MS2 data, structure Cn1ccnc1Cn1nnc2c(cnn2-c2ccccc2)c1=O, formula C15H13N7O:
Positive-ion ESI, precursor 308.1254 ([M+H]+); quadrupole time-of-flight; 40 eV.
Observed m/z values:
171.0562|100 95.0610|50(C5H7N2+) 116.0503|22 208.0877|19 264.1010|16(C13H10N7+) 144.0453|15 198.0666|14 249.0771|10 143.0609|10 196.0875|9 235.0981|7 170.0732|7
Ion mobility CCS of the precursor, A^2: 234.1
